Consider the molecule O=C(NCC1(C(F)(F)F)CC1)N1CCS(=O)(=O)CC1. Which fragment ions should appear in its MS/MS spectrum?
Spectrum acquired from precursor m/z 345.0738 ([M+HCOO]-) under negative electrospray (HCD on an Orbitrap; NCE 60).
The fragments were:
41.9984 (97), 44.9980 (251), 63.9623 (999), 64.9702 (116), 70.0662 (50), 78.9859 (27), 134.0285 (153), 180.0648 (35)
